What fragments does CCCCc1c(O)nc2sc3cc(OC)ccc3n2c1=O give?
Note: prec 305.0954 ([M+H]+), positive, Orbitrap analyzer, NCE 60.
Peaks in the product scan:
{"mass_to_charge": [41.0384, 57.0696, 68.9968, 83.0123, 125.0593, 193.0427, 207.0221],
 "intensity": [32, 1000, 37, 67, 90, 31, 23],
 "assignment": ["C3H5+", "C4H9+", "", "", "", "", "C9H7N2O2S+"]}
